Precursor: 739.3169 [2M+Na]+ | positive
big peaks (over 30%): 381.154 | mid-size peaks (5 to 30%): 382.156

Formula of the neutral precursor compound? C18H22N4O4
Instrument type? Bruker timsTOF Pro 2
Which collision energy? 60 eV
Collision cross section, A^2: 257.4
